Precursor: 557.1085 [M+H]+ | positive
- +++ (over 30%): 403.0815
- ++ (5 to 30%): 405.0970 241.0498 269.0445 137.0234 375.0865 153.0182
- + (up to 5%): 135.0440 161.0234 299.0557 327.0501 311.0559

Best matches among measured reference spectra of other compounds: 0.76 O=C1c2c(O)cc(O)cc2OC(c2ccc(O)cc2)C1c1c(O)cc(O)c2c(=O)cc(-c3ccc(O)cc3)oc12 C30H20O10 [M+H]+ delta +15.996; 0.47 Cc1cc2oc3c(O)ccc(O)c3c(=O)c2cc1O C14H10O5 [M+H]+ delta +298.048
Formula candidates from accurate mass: C21H28ClF2N2O7PS (+0.1 ppm), C30H20O11 (+1.2 ppm), C17H31Cl2F4O9P (-1.2 ppm); 405 CHNOPSFCl formulas within 5 ppm
Formula: C30H20O11
Which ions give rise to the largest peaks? 405.0970 C23H17O7+, 403.0815 C23H15O7+, 241.0498 C14H9O4+
Are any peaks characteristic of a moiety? 153.0182 = flavonoid A-ring RDA ion (1,3A+)
How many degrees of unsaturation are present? 21
Compound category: Biflavonoids and polyflavonoids
What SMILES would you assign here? O=C1c2c(O)cc(O)cc2OC(c2ccc(O)c(O)c2)C1c1c(O)cc(O)c2c(=O)cc(-c3ccc(O)cc3)oc12
State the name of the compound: 3'-Hydroxy-Volkensiflavon
Known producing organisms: Garcinia nervosa
Which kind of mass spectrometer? Orbitrap ID-X
CE: NCE 60
